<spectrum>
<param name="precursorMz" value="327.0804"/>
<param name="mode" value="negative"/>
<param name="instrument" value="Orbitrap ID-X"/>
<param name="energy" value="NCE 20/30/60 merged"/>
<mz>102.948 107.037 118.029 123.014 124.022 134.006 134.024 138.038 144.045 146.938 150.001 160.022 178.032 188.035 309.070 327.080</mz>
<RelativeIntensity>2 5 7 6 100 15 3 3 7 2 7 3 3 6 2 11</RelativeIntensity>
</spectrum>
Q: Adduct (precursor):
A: [M-H]-
Q: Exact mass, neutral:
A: 328.0882
Q: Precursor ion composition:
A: C17H15N2O3S-
Q: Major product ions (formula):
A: 188.035 C10H6NO3-, 150.001 C7H4NOS-, 144.045 C9H6NO-, 134.006 C7H4NS-, 124.022 C6H6NS-, 123.014 C6H5NS-, 118.029 C7H4NO-, 107.037 C6H5NO-
Q: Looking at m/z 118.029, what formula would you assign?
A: C7H4NO-
Q: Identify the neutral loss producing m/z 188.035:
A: C7H9NS
Q: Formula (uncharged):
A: C17H16N2O3S
Q: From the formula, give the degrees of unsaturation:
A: 11
Q: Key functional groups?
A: amide, lactam, methoxy, thioether, benzene ring
Q: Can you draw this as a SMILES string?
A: COc1ccccc1NC(=O)CC1Sc2ccccc2NC1=O
